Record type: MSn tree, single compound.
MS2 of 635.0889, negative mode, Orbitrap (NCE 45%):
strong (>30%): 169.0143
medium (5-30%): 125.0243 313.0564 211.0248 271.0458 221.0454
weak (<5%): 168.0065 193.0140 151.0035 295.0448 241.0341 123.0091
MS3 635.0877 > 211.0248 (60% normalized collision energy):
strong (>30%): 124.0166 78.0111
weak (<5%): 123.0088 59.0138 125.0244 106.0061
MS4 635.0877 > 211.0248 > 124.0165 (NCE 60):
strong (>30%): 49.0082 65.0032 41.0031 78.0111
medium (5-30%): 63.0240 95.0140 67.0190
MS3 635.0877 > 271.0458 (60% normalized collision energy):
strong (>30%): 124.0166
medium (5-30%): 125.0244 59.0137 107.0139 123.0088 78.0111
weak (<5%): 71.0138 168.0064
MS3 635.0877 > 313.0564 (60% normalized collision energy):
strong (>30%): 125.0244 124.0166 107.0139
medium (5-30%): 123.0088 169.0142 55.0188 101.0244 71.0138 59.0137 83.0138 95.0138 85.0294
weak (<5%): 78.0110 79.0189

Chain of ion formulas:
C27H23O18- -(C18H16O12)-> C9H7O6- -(C3H3O3)-> C6H4O3-
C27H23O18- -(C16H12O10)-> C11H11O8-
C27H23O18- -(C14H10O9)-> C13H13O9-
Name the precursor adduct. [M-H]-. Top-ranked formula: C27H24O18. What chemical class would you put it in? Phenylpropanoids and polyketides > Tannins. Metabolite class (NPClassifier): Shikimates and Phenylpropanoids; Phenolic acids (C6-C1); Gallotannins. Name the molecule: 1,3,6-Tris-o-(3,4,5-trihydroxybenzoyl)hexopyranose. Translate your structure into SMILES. O=C(OCC1OC(OC(=O)c2cc(O)c(O)c(O)c2)C(O)C(OC(=O)c2cc(O)c(O)c(O)c2)C1O)c1cc(O)c(O)c(O)c1.
